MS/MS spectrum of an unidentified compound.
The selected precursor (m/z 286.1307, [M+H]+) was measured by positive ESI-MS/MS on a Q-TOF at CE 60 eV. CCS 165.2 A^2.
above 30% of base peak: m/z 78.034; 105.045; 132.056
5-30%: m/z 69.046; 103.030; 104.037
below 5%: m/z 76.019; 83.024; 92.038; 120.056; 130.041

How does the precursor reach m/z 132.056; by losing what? C7H10N2O2. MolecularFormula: C14H15N5O2. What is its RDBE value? 10. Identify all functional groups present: aniline nitrogen, nitrile, pyridine. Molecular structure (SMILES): Cc1noc(C2OCCC2CNc2cnccc2C#N)n1. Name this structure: 3-({[(2S,3S)-2-(3-methyl-1,2,4-oxadiazol-5-yl)oxolan-3-yl]methyl}amino)pyridine-4-carbonitrile.
